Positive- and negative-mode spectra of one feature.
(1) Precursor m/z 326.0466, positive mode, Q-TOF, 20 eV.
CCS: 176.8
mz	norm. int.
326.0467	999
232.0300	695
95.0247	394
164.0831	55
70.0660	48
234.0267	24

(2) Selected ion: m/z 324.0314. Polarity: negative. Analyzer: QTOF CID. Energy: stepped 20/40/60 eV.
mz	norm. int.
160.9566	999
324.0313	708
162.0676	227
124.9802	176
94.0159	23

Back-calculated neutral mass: 325.0393 from 326.0466 as [M+H]+, 325.0387 from 324.0314 as [M-H]-.
1. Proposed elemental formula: C14H13Cl2N3O2
2. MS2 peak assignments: from the [M-H]- precursor, 162.0676 C8H8N3O-, 160.9566 C6H3Cl2O-, 124.9802 C6H2ClO-
3. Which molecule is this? 4-[3-(3,4-dichlorophenoxy)pyrrolidine-1-carbonyl]-1H-pyrazole
4. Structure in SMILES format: O=C(c1cn[nH]c1)N1CCC(Oc2ccc(Cl)c(Cl)c2)C1
